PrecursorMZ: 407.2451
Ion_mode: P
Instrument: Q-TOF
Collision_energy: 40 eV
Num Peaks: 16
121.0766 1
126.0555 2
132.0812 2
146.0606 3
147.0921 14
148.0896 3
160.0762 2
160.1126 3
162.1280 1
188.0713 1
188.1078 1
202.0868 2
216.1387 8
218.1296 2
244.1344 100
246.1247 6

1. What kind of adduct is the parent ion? [M+H]+
2. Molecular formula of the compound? C24H30N4O2
3. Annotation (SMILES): c1ccc(N2CCN(C(=O)CCC(=O)N3CCCC(C)c4ccccc43)CC2)nc1
4. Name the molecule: 1-(5-methyl-2,3,4,5-tetrahydro-1H-1-benzazepin-1-yl)-4-[4-(pyridin-2-yl)piperazin-1-yl]butane-1,4-dione
